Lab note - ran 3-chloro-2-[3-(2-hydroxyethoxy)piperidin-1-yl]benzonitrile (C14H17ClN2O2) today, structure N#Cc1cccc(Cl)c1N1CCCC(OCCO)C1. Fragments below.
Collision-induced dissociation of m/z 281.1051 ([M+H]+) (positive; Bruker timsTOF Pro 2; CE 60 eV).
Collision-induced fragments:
strong (>30%): 203.0376 [C11H8ClN2+] 183.0915 [C12H11N2+] 169.0766 [C11H9N2+] 167.0727 [C12H9N+] 164.0041 163.0065 [C8H4ClN2+] 155.0357 151.0192 135.9953 [C7H3ClN+] 127.0293 [C8H3N2+] 100.0184 [C7H2N+]
medium (5-30%): 166.0659 [C12H8N+] 116.0494 [C8H6N+]
